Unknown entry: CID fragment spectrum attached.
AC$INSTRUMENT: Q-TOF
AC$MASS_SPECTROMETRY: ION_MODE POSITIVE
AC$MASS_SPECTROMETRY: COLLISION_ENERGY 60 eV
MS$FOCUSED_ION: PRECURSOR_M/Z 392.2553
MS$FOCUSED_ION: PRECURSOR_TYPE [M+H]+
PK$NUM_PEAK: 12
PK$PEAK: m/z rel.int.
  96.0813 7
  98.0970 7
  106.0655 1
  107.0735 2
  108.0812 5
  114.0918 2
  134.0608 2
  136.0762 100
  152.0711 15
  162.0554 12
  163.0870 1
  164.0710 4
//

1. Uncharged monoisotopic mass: 391.2471
2. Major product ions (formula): 162.0554 C9H8NO2+; 136.0762 C8H10NO+; 108.0812 C7H10N+; 98.0970 C6H12N+; 96.0813 C6H10N+
3. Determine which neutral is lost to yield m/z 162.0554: C12H26N2O2
4. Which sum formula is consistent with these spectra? C21H33N3O4
5. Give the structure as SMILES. Cc1cn(C)c(CC(=O)N2CCCC(C)(O)C2)c1C(=O)N1CCCC(C)(O)C1
